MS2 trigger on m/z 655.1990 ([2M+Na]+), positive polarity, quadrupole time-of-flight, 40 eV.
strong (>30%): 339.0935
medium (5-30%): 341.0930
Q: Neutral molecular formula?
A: C17H17FN2OS
Q: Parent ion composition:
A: C34H34F2N4NaO2S2+
